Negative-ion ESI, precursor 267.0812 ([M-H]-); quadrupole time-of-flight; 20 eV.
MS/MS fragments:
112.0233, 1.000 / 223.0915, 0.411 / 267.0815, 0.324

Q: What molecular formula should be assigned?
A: C12H16N2O3S
Q: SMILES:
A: C1CCN(C(=O)c2cnc(CC)s2)CC1C(=O)O
